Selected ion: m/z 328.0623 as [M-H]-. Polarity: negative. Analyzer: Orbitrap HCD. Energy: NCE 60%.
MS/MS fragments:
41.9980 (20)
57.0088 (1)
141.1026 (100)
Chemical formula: C14H17Cl2N3O2. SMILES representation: O=C(NNC(=O)C1CCCCC1)Nc1ccc(Cl)c(Cl)c1. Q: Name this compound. 2-(cyclohexylcarbonyl)-N-(3,4-dichlorophenyl)hydrazinecarboxamide.
